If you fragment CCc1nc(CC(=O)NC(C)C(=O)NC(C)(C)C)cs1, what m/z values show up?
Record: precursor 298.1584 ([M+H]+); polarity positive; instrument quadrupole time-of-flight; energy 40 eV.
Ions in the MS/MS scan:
5-30%: 70.9951	137.0349	197.0750
above 30% of base peak: 126.0377	154.0328
CCS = 169.3
